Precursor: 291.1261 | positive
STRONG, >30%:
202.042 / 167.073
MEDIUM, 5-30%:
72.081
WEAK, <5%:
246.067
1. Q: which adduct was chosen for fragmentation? [M+H]+
2. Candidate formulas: C16H19ClN2O (+0.8 ppm), C15H19N2O2P (+1.4 ppm), C6H17ClF2N8O (+2.2 ppm), C12H20FN2O3P (-2.5 ppm), C10H20F2O7 (+3.8 ppm); 15 CHNOPSFCl formulas within 5 ppm
3. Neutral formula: C16H19ClN2O
4. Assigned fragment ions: 202.042 C12H9ClN+; 167.073 C12H9N+; 72.081 C4H10N+
5. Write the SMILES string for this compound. CN(C)CCOC(c1ccc(Cl)cc1)c1ccccn1
6. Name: carbinoxamine
7. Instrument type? Orbitrap ID-X
8. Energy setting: 30% (normalized)
